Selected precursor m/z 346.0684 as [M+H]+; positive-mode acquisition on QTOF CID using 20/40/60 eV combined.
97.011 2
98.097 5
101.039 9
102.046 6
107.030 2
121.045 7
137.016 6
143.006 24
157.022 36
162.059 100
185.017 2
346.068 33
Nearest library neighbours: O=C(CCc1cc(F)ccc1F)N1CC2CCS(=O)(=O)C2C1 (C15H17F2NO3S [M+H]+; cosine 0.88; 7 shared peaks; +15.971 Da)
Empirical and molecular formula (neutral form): C15H17ClFNO3S
Loss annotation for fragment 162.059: C9H6ClFO
functional_groups: amide; sulfone; benzene ring; pyrrolidine; aryl fluoride; aryl chloride
Proposed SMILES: O=S1(=O)CC2CN(C(=O)CCc3ccc(Cl)c(F)c3)CC2C1
